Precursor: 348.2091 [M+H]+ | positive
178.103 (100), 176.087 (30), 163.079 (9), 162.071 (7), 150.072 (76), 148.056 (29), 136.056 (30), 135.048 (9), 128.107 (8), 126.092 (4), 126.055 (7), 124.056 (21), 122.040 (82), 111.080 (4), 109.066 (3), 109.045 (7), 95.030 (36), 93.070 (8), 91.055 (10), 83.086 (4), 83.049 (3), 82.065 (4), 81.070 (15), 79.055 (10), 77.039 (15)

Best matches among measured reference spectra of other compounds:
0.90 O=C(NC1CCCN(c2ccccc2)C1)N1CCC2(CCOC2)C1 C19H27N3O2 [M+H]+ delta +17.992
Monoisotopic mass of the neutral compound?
347.2009
What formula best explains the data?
C19H26FN3O2
Proposed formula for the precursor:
C19H27FN3O2+
Formula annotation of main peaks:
178.103 C11H13FN+, 176.087 C11H11FN+, 150.072 C9H9FN+, 122.040 C7H5FN+, 95.030 C6H4F+
Any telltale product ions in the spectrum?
77.039 = phenyl
Predicted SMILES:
O=C(NC1CCCN(c2cccc(F)c2)C1)N1CCC2(CCOC2)C1
Which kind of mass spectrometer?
Bruker timsTOF Pro 2
Energy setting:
60 eV
CCS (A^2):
187.3
